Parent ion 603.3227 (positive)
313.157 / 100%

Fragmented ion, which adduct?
[2M+Na]+
Neutral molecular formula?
C13H26N2O3S
Instrument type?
Bruker timsTOF Pro 2
Energy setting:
20 eV
Collision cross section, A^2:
236.7
